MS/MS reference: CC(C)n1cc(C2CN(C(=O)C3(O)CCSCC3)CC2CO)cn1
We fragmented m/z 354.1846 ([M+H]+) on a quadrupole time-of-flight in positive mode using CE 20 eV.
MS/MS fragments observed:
major [>30%]: 210.161; 222.161; 354.185
moderate [5-30%]: 117.038; 129.038; 336.175
minor [<5%]: 244.100; 338.170
CCS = 189.2
